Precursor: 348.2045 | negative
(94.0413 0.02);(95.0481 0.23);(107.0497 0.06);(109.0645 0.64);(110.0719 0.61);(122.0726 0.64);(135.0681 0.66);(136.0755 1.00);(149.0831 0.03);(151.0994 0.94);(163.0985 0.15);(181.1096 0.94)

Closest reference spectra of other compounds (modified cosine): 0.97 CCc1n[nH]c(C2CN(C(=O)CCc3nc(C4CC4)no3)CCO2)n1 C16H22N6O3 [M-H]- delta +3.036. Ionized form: [M-H]-. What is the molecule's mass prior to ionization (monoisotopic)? 349.2114. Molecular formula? C17H27N5O3. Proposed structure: CCc1n[nH]c(C2CN(C(=O)CC3CCCCN3C(C)=O)CCO2)n1. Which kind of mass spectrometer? Bruker timsTOF Pro 2. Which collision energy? 60 eV. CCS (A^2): 183.5.
